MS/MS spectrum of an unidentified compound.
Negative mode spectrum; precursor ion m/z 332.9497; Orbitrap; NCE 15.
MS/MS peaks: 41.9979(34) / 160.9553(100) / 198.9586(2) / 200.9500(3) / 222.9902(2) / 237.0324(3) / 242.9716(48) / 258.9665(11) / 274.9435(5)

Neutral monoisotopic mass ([M-H]-): 332.9497 + 1.0073 = 333.9570 Da
Accurate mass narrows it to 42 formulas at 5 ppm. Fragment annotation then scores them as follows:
C8H10ClF2N2O2PS2 -2.4 ppm, 98%
C10H8ClN2O5PS -3.1 ppm, 98%
C11H8Cl2N2O4S -3.6 ppm, 98%
C9H7Cl2F3N2O2S +3.7 ppm, 98%
Result: C11H8Cl2N2O4S (-3.6 ppm, RDBE 8). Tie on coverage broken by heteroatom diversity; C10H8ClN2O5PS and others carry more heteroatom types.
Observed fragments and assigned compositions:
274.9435 C9H5Cl2N2O2S-, loss of C2H2O2
242.9716 C9H5Cl2N2O2-, loss of C2H2O2S
Fragment-to-structure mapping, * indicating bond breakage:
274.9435 *Sc1nnc(COc2ccc(Cl)cc2Cl)o1
242.9716 *c1nnc(COc2ccc(Cl)cc2Cl)o1
Class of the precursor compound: Halobenzenes
Solution: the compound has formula C11H8Cl2N2O4S and SMILES O=C(O)CSc1nnc(COc2ccc(Cl)cc2Cl)o1.
